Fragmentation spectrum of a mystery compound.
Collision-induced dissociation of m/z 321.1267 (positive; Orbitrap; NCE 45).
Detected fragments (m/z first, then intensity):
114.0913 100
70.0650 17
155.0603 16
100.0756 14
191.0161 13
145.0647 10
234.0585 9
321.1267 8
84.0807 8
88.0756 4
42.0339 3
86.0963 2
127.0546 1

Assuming [M+H]+, what neutral mass results? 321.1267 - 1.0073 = 320.1194 Da.
Mass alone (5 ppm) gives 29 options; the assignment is C16H20N2O3S, error -0.1 ppm, RDBE 8.
Product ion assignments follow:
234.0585 C12H12NO2S+, loss of morpholine (C4H9NO)
191.0161 C10H7O2S+, loss of C6H14N2O
114.0913 C6H12NO+, loss of C10H9NO2S
100.0756 C5H10NO+, loss of C11H11NO2S; methylene-morpholinium
88.0756 C4H10NO+, loss of C12H11NO2S
84.0807 C5H10N+, loss of C11H11NO3S
70.0650 C4H8N+, loss of C12H13NO3S
For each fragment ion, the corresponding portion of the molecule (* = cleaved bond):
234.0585 *CCNS(=O)(=O)c1ccc2ccccc2c1
191.0161 *S(=O)(=O)c1ccc2ccccc2c1
114.0913 *CCN1CCOCC1
100.0756 *CN1CCOCC1
The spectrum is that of N-[2-(morpholin-4-yl)ethyl]naphthalene-2-sulfonamide, C16H20N2O3S, SMILES O=S(=O)(NCCN1CCOCC1)c1ccc2ccccc2c1.
